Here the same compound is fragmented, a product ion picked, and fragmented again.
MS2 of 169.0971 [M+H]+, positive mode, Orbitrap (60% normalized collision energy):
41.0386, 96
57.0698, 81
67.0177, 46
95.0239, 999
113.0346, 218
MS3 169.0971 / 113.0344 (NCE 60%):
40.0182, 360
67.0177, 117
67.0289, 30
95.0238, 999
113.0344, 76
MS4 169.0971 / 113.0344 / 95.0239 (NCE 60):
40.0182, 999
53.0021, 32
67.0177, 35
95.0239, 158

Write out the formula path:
C8H13N2O2+, minus C4H8 gives C4H5N2O2+, minus H2O gives C4H3N2O+
{"formula": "C8H12N2O2", "smiles": "CC(C)Cn1nccc1C(=O)O", "name": "1-ISOBUTYL-1H-PYRAZOLE-5-CARBOXYLIC ACID"}
